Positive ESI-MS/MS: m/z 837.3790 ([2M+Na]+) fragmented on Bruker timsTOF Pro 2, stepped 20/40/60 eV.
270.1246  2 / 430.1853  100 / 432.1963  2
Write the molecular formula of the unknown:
C22H25N5O3
Major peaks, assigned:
430.1853 C22H25N5NaO3+
Structure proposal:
COC1(c2nc(Cc3ccccc3)no2)CCN(C(=O)c2n[nH]c3c2CCC3)CC1
